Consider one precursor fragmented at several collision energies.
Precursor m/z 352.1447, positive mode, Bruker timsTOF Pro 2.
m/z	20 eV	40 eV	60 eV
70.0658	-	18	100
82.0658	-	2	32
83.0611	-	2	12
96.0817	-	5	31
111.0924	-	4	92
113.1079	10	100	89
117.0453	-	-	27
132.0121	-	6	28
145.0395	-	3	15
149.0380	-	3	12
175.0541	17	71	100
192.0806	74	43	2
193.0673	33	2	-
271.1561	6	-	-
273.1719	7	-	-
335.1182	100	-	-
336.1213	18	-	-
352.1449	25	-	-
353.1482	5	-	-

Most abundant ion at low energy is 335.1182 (C15H19N4O3S+); at high energy it is 70.0658 (C4H8N+).
adduct: [M+H]+
formula: C15H21N5O3S
smiles: C1CN(CCC(=O)Nc2cccc(C#N)c2)CCC1NS(N)(=O)=O
